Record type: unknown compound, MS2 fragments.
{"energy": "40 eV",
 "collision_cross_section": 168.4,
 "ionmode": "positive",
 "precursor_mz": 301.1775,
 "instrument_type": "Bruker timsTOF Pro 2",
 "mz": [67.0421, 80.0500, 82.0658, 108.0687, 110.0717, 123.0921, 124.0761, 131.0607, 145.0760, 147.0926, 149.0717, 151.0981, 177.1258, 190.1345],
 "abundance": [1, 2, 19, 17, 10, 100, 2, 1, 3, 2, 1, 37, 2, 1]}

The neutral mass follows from [M+H]+ as 301.1775 - 1.0073 = 300.1702 Da.
Mass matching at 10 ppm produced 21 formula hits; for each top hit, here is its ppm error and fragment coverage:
C15H20N6O +1.2 ppm, 100%
C12H21FN6O2 -2.6 ppm, 98%
C13H25N4O2P -4.3 ppm, 98%
The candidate C15H20N6O wins on explained fragment intensity; error +1.2 ppm, RDBE 9.
Main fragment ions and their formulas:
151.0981 C7H11N4+, loss of C8H10N2O
123.0921 C7H11N2+, loss of C8H10N4O
110.0717 C5H8N3+, loss of C10H13N3O
108.0687 C6H8N2+, loss of C9H13N4O
82.0658 C5H8N+, loss of C10H13N5O
Cleavage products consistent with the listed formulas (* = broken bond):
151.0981 *C1Cn2c(C)nnc2CN1C
123.0921 *Nc1ccncc1CC
110.0717 *Cc1nnc(C)n1C*
108.0687 *Cc1cnccc1N*
All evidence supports C15H20N6O with the connectivity CCc1cnccc1NC(=O)C1Cn2c(C)nnc2CN1C.
